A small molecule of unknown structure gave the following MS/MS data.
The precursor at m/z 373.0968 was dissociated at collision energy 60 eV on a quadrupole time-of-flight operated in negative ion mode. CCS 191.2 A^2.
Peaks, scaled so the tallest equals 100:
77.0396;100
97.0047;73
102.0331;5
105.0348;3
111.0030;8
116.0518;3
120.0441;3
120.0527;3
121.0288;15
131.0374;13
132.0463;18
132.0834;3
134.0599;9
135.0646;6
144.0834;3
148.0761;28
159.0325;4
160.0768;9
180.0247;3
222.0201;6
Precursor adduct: [M-H]-
MolecularFormula: C19H19ClN2O4
Structure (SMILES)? N(Cc1ccc(Cl)cc1)C(=O)CN(CC)C(=O)c1ccc(C(=O)O)cc1
